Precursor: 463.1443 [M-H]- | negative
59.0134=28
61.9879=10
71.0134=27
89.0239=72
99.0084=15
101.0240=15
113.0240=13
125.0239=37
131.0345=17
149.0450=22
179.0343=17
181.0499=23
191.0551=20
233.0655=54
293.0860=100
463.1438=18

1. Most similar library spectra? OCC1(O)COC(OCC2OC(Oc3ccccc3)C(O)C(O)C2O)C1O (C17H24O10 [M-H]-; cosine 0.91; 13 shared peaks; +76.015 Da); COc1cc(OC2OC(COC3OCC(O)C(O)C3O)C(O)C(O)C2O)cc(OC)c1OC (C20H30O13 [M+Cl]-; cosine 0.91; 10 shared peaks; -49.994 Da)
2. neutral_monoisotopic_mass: 464.1530
3. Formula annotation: C19H28O13
4. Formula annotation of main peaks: 293.0860 C11H17O9-, 233.0655 C9H13O7-, 89.0239 C3H5O3-
5. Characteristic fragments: 59.0134 = acetate or sugar cross-ring ion
6. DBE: 6
7. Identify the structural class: Carbohydrates and carbohydrate conjugates
8. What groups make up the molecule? phenol, alcohol, methoxy, glycoside, benzene ring
9. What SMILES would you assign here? OC1C(OCC2OC(Oc3cc(OC)c(O)c(OC)c3)C(O)C(O)C2O)OCC1(O)CO
10. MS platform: Orbitrap ID-X
11. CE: NCE 20
